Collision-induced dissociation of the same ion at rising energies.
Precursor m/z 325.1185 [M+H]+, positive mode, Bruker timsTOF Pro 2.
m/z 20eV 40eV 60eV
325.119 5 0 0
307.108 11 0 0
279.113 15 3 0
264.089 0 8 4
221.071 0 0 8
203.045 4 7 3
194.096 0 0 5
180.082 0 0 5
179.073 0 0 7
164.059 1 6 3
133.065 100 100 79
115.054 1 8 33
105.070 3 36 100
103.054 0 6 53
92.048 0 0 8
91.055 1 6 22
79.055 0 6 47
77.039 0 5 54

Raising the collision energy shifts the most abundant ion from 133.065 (C9H9O+) to 105.070 (C8H9+).
{"fragments": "307.108 C18H15N2O3+, 279.113 C17H15N2O2+, 133.065 C9H9O+, 115.054 C9H7+, 105.070 C8H9+, 103.054 C8H7+, 91.055 C7H7+, 79.055 C6H7+", "formula": "C18H16N2O4", "name": "N-(3-methyl-2-oxo-2,3-dihydro-1,3-benzoxazol-6-yl)-3,4-dihydro-1H-2-benzopyran-1-carboxamide", "smiles": "Cn1c(=O)oc2cc(NC(=O)C3OCCc4ccccc43)ccc21"}
